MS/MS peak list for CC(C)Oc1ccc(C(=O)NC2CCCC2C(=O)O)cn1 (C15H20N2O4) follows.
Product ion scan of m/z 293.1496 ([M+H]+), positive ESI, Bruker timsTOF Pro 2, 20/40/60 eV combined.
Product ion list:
strong (>30%): 251.1034 [C12H15N2O4+]
medium (5-30%): 165.0305 122.0245 [C6H4NO2+] 94.0298 [C5H4NO+]
weak (<5%): 147.0198 [C7H3N2O2+] 139.0514 [C6H7N2O2+] 233.0932 [C12H13N2O3+] 95.0502 [C6H7O+] 121.0406 [C6H5N2O+] 112.0765 [C6H10NO+] 78.0349 [C5H4N+]
